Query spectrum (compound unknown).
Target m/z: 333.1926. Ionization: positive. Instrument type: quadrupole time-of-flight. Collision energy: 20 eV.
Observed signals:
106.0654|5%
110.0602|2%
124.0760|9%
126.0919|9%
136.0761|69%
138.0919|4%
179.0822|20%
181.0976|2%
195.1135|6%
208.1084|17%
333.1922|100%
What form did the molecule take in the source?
[M+H]+
Top-ranked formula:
C17H24N4O3
Elucidated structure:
CCc1noc(CC)c1CNC(=O)NCc1ccc(C)nc1OC
